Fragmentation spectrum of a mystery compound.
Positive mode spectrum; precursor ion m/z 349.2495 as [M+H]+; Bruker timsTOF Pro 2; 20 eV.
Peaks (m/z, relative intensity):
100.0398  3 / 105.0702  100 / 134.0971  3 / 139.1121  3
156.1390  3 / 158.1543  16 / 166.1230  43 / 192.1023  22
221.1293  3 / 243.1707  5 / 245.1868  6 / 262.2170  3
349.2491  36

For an [M+H]+ ion, the uncharged species has mass 349.2495 - 1.0073 = 348.2422 Da.
Mass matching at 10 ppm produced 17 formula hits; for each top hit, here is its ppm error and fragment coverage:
C13H32N8OS +0.7 ppm, 45%
C20H32N2O3 +2.7 ppm, 100%
C18H29FN6 -4.4 ppm, 51%
C14H33N6O2P +5.6 ppm, 36%
C25H32O -8.9 ppm, 49%
m/z 192.1023 fits C11H14NO2+ from C20H32N2O3 but has no sub-formula in C18H29FN6.
Looks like C20H32N2O3 is the answer: fragments fit, +2.7 ppm, RDBE 6.
Explained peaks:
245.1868 C12H25N2O3+, loss of C8H8
192.1023 C11H14NO2+, loss of C9H19NO
166.1230 C10H16NO+, loss of C10H17NO2
158.1543 C9H20NO+, loss of C11H13NO2
105.0702 C8H9+, loss of C12H24N2O3
The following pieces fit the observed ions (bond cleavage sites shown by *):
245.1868 *N(CCO)C(=O)NCC1CCOC1C(C)(C)C
192.1023 *C(=O)N(CCO)Cc1ccc(C)cc1
166.1230 *N(CCO)Cc1ccc(C)cc1
158.1543 *NCC1CCOC1C(C)(C)C
Taken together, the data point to Cc1ccc(CN(CCO)C(=O)NCC2CCOC2C(C)(C)C)cc1 (C20H32N2O3).
